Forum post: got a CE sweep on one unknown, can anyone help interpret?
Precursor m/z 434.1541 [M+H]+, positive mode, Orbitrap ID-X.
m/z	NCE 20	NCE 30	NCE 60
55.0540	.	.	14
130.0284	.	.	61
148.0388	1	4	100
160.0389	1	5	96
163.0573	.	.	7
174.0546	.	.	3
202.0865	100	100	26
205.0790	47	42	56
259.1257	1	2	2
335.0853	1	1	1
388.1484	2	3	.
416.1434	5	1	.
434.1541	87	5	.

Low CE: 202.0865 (C12H12NO2+) most intense. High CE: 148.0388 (C8H6NO2+) most intense.
formula	C24H23N3O3S
smiles	Cc1ccc(-c2nc(NC(=O)C(C(C)C)N3C(=O)c4ccccc4C3=O)sc2C)cc1
